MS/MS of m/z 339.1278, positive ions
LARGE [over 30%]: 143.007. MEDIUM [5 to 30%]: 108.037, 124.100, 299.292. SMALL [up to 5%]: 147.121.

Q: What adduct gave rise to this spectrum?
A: [M+H-CH3OH]+
Q: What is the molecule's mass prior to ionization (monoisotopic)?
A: 370.1459
Q: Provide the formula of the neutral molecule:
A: C18H24ClFN2O3
Q: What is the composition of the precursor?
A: C17H21ClFN2O2+
Q: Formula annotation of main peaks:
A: 143.007 C7H5ClF+; 124.100 C7H12N2+; 108.037 C7H5F+
Q: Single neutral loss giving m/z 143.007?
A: C10H16N2O2
Q: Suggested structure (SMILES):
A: COCC1CC(OC)CN1C(=O)NC(c1ccc(F)c(Cl)c1)C1CC1
Q: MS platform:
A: Bruker timsTOF Pro 2
Q: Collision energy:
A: 60 eV
Q: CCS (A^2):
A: 223.3
